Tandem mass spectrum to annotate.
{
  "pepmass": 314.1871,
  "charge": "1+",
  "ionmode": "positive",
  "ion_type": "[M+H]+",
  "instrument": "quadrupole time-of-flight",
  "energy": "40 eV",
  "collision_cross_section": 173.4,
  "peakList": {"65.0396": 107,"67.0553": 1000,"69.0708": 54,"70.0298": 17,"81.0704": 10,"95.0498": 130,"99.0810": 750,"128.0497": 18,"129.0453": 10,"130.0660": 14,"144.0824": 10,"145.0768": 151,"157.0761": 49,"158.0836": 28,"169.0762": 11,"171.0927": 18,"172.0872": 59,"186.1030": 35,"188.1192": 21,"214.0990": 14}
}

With [M+H]+ as the ion type, we get M = 314.1871 - 1.0073 = 313.1798.
Exam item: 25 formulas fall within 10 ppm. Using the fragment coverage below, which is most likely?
C9H25FN7O2P +2.2 ppm, 97%
C18H23N3O2 +2.5 ppm, 100%
C16H28NO3P -2.7 ppm, 98%
C17H28ClNO2 -3.3 ppm, 97%
C8H21F2N9O2 +3.8 ppm, 96%
We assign C18H23N3O2, which fits the MS/MS peaks best (+2.5 ppm; RDBE = 9).
The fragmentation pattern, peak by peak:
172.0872 C10H10N3+, loss of C8H14O2
145.0768 C9H9N2+, loss of C9H15NO2
99.0810 C6H11O+, loss of C12H13N3O
95.0498 C6H7O+, loss of C12H17N3O
69.0708 C5H9+, loss of C13H15N3O2
67.0553 C5H7+, loss of C13H17N3O2
65.0396 C5H5+, loss of C13H19N3O2
The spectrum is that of 2-{4-[1-(methoxymethyl)cyclobutanecarbonyl]piperazin-1-yl}benzonitrile, C18H23N3O2, SMILES COCC1(C(=O)N2CCN(c3ccccc3C#N)CC2)CCC1.
